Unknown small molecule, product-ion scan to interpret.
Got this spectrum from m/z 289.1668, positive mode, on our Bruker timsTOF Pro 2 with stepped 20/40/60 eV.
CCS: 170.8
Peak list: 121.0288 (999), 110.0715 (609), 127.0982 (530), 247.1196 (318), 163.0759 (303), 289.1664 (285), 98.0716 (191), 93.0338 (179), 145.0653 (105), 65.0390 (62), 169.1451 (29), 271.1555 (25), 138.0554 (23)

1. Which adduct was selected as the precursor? [M+H]+
2. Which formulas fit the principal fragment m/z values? 247.1196 C12H15N4O2+; 163.0759 C10H11O2+; 127.0982 C5H11N4+; 121.0288 C7H5O2+; 110.0715 C5H8N3+
3. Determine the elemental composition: C15H20N4O2
4. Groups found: amide, benzene ring
5. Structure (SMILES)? CC(C)Oc1ccccc1C(=O)NCCc1nncn1C
6. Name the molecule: N-[2-(4-methyl-4H-1,2,4-triazol-3-yl)ethyl]-2-(propan-2-yloxy)benzamide
